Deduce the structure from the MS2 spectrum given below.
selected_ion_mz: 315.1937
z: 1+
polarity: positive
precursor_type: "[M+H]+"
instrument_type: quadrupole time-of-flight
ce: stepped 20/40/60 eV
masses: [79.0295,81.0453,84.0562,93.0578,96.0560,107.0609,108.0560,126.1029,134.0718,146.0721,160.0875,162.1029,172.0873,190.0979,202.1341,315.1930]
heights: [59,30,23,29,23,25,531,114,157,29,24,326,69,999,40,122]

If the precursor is [M+H]+, then M = 315.1937 - 1.0073 = 314.1864 Da.
Of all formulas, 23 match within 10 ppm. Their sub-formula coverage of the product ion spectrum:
C8H24ClFN10 +2.0 ppm, 56%
C18H25F3O +2.1 ppm, 91%
C16H22N6O +2.9 ppm, 100%
C20H26O3 -5.6 ppm, 94%
Checked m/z 79.0295 again - fits C4H3N2+ under C16H22N6O, nothing fits under C20H26O3.
The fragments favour C16H22N6O (+2.9 ppm; RDBE 9).
Peak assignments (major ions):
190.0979 C10H12N3O+, loss of C6H11N3
172.0873 C10H10N3+, loss of C6H13N3O
162.1029 C9H12N3+, loss of C7H11N3O
134.0718 C7H8N3+, loss of C9H15N3O
126.1029 C6H12N3+, loss of C10H11N3O
108.0560 C5H6N3+, loss of C11H17N3O
79.0295 C4H3N2+, loss of C12H20N4O
Compound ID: N-(5-propyl-1H-pyrazol-3-yl)-1-(pyrazin-2-yl)piperidine-4-carboxamide; molecular formula C16H22N6O; SMILES CCCc1cc(NC(=O)C2CCN(c3cnccn3)CC2)n[nH]1
